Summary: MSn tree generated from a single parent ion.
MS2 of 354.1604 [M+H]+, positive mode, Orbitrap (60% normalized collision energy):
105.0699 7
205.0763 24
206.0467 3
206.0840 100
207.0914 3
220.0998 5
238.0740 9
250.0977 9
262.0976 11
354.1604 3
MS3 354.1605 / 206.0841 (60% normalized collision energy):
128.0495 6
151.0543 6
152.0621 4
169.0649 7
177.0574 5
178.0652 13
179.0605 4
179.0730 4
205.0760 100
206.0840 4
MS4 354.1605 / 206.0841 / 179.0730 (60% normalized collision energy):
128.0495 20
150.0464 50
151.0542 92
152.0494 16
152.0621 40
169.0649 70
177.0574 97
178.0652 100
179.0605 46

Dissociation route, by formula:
C23H20N3O+, minus C9H10NO gives C14H10N2+, minus CHN gives C13H9N+
FORMULA: C23H19N3O
SMILES: O=C(NCCc1ccccc1)c1cc(-c2cccnc2)nc2ccccc12
